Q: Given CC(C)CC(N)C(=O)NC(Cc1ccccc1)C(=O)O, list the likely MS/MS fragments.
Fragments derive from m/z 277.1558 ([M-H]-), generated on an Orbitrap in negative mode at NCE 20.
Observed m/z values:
129.1028 363 C6H13N2O-
147.0446 128 C9H7O2-
164.0710 115 C9H10NO2-
233.1651 72 C14H21N2O-
277.1545 999 C15H21N2O3-
